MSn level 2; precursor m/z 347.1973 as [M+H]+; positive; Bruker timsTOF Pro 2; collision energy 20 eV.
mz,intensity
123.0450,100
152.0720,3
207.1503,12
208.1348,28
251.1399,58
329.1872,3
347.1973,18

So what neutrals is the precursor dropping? H2O (water) to 329.1872
Chemical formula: C19H26N2O4
Annotated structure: Cc1cc(C)c(C(=O)NCC(NC(=O)c2oc(C)cc2C)C(C)C)o1
